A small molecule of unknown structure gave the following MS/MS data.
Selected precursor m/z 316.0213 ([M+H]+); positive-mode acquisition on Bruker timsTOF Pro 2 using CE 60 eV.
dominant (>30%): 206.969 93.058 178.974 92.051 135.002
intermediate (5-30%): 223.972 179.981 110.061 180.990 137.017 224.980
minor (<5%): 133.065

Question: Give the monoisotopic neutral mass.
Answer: 315.0136
Question: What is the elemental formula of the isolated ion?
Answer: C14H10N3O2S2+
Question: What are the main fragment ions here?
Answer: 223.972 C8H4N2O2S2+, 206.969 C8H3N2OS2+, 180.990 C7H5N2S2+, 179.981 C7H4N2S2+, 178.974 C7H3N2S2+, 110.061 C6H8NO+, 93.058 C6H7N+, 92.051 C6H6N+
Question: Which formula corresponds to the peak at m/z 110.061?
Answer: C6H8NO+
Question: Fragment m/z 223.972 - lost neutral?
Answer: C6H6N
Question: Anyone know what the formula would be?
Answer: C14H9N3O2S2
Question: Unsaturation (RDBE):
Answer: 12
Question: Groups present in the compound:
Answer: ester; pyridine; thiophene; imidazole; thiazole
Question: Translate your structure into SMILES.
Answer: O=C(OCc1cccnc1)c1cc2c(nc3sccn32)s1
Question: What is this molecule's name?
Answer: (pyridin-3-yl)methyl 5,9-dithia-1,7-diazatricyclo[6.3.0.0,2,6]undeca-2(6),3,7,10-tetraene-4-carboxylate
